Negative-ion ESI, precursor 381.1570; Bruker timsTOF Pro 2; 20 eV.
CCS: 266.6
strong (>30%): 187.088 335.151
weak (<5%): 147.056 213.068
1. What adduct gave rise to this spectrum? [M+HCOO]-
2. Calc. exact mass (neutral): 336.1586
3. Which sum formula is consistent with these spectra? C19H20N4O2
4. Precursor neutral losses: CH2O2 (formic acid from the adduct) to 335.151
5. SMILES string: COc1cc(CNC(=O)NC(C)c2ccncc2)c2ccccc2n1
